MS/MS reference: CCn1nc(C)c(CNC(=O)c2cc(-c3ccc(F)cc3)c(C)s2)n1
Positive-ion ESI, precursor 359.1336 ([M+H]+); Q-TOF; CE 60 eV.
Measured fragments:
96.0564: 24, 124.0876: 12,
127.0550: 12, 133.0453: 6,
134.0527: 6, 146.0531: 17,
147.0610: 100, 171.0269: 5,
176.0096: 4 (C10H5FS+), 189.0175: 4 (C11H6FS+),
191.0324: 4 (C11H8FS+), 219.0280: 34 (C12H8FOS+)
